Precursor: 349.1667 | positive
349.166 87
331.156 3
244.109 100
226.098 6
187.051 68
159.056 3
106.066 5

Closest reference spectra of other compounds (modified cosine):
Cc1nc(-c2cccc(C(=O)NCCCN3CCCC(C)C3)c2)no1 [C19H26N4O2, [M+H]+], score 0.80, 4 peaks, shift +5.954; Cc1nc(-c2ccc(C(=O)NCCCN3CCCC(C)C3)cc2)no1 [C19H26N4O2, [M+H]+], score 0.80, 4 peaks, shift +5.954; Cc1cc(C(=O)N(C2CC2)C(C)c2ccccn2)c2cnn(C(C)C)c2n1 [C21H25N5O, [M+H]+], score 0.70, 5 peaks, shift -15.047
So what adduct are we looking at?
[M+H]+
Which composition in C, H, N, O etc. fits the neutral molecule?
C20H20N4O2
Fragment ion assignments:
244.109 C13H14N3O2+; 226.098 C13H12N3O+; 187.051 C10H7N2O2+; 159.056 C9H7N2O+; 106.066 C7H8N+
Structural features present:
amide, benzene ring, pyridine
Give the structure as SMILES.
c1cccnc1C(C)N(C(=O)c1nn(C)c2ccccc2c1=O)C1CC1
Which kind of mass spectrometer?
Bruker timsTOF Pro 2
Which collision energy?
20 eV
CCS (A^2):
179.0
